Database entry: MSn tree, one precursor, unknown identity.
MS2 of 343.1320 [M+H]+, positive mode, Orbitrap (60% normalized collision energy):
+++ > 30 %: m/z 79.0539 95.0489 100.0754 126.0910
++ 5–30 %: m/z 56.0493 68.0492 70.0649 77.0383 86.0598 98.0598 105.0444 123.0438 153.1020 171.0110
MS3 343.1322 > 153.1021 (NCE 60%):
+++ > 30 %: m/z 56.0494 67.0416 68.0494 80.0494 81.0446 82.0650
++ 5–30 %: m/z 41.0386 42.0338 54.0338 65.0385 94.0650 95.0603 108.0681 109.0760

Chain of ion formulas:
C15H23N2O5S+ -(C7H10O4S)-> C8H13N2O+
Molecular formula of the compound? C15H22N2O5S. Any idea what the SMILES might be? COc1ccccc1S(=O)(=O)N1CC(O)C(N2CCOCC2)C1.
